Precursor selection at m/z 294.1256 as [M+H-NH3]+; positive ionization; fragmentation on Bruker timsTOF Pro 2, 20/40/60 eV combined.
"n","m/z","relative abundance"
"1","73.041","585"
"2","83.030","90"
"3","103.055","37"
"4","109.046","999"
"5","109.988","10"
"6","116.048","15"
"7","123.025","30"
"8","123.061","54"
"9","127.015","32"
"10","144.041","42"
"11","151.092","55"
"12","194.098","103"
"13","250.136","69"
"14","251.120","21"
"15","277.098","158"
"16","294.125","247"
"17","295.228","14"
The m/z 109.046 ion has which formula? C7H6F+
Characteristic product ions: 109.046 = fluorobenzyl
Empirical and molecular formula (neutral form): C14H19FN4O3
Structure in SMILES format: NC(=O)C(NC(=O)NCC(C)(C)c1ccccc1F)C(N)=O
